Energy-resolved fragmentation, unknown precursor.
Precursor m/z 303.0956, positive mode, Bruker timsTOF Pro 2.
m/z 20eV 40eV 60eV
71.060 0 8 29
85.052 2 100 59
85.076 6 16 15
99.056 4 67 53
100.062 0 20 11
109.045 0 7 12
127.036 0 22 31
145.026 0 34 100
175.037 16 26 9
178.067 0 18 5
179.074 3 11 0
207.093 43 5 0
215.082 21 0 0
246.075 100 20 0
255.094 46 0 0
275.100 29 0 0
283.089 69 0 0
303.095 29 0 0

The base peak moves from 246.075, C11H11F3NO2+, at the lowest energy to 145.026, C7H4F3+, at the highest.
ADDUCT: [M+H]+
FRAGMENTS: 283.089 C13H13F2N2O3+, 275.100 C12H14F3N2O2+, 255.094 C12H13F2N2O2+, 246.075 C11H11F3NO2+, 215.082 C12H11N2O2+, 175.037 C8H6F3O+, 145.026 C7H4F3+, 109.045 C7H6F+
FORMULA: C13H13F3N2O3
SMILES: O=C1CN(C(=O)COc2cccc(C(F)(F)F)c2)CCN1
